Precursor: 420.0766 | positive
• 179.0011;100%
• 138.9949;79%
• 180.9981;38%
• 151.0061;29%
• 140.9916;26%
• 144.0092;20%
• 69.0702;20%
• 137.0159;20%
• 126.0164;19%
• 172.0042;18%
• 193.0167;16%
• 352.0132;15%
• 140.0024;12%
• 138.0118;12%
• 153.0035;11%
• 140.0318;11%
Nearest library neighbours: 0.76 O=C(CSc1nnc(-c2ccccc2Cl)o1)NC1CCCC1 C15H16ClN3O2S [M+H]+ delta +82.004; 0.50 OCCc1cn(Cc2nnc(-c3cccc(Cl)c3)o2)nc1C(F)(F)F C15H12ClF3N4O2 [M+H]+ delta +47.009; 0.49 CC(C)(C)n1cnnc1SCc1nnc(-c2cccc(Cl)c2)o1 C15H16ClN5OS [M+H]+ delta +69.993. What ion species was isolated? [M+H]+. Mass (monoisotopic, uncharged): 419.0682. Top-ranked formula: C17H17ClF3N3O2S. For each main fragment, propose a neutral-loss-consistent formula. 179.0011 C8H4ClN2O+, 151.0061 C7H4ClN2+, 144.0092 C3H5F3NS+. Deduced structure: CC(C1CC1)N(CC(F)(F)F)C(=O)CSc1nnc(-c2ccccc2Cl)o1. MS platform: Bruker timsTOF Pro 2. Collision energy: 40 eV. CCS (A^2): 192.6.
